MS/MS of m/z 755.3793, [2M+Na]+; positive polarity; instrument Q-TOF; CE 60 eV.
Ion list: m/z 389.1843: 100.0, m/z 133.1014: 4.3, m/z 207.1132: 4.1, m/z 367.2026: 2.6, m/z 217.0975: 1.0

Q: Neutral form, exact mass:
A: 366.1943
Q: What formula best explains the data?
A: C22H26N2O3
Q: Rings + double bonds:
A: 11
Q: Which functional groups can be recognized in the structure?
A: amide; lactam; methoxy; benzene ring
Q: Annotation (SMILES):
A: COc1ccccc1N1CCC(NC(=O)C(C)(C)c2ccccc2C)C1=O
